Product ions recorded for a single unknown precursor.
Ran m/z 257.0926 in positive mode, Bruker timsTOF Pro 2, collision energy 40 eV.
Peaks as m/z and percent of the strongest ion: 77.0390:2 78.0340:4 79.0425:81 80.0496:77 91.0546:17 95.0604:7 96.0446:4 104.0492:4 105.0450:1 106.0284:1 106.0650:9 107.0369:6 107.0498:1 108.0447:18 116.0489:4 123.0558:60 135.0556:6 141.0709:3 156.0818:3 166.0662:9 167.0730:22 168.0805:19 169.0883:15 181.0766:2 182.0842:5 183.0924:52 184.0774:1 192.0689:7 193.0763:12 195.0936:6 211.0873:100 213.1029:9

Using [M+H]+, the arithmetic 257.0926 - 1.0073 gives 256.0853 Da for M.
Candidate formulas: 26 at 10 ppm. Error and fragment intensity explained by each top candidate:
C14H12N2O3 +2.1 ppm, 99%
C11H13FN2O4 -2.4 ppm, 98%
C8H13N6O2P +6.1 ppm, 89%
C7H9FN8O2 +8.1 ppm, 95%
With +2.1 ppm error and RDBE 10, C14H12N2O3 fits the fragments better than the alternatives.
Identify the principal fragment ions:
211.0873 C13H11N2O+, loss of formic acid (or H2O + CO) (CH2O2)
193.0763 C13H9N2+, loss of CH4O3
183.0924 C12H11N2+, loss of C2H2O3
123.0558 C6H7N2O+, loss of C8H6O2
108.0447 C6H6NO+, loss of C8H7NO2
106.0650 C7H8N+, loss of C7H5NO3
91.0546 C7H7+, loss of C7H6N2O3; benzyl/tropylium
80.0496 C5H6N+, loss of C9H7NO3
79.0425 C5H5N+, loss of C9H8NO3
Final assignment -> (2S)-2-phenyl-2-[(pyridin-4-yl)formamido]acetic acid, C14H12N2O3, c1ccccc1C(NC(=O)c1ccncc1)C(=O)O
